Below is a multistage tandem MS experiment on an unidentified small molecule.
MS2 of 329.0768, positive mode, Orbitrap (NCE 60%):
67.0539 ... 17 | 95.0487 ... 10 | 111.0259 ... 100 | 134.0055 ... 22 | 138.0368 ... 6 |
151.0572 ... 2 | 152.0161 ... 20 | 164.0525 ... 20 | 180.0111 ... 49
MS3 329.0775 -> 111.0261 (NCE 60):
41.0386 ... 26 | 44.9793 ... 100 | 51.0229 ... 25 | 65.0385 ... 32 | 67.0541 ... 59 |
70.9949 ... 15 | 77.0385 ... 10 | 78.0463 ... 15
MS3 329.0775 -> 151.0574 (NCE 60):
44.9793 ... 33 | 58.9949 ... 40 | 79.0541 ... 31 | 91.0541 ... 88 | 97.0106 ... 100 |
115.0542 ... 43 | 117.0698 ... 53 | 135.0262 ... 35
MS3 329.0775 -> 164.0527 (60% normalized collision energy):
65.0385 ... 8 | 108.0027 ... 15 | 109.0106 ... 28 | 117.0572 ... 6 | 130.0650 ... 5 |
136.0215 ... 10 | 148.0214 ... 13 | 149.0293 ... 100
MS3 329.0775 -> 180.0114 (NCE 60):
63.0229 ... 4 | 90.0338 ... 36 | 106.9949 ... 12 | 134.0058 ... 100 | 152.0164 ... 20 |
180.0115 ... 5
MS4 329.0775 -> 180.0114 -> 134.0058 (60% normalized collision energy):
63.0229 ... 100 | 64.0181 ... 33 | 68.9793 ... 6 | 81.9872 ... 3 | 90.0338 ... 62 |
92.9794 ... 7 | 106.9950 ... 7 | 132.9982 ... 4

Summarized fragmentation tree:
C17H17N2OS2+ -(C11H10N2OS)-> C6H7S+
C17H17N2OS2+ -(C8H6N2OS)-> C9H11S+
C17H17N2OS2+ -(C8H7NOS)-> C9H10NS+
{"adduct": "[M+H]+", "formula": "C17H16N2OS2", "smiles": "O=C(c1nc2ccccc2s1)N(CCc1cccs1)C1CC1"}
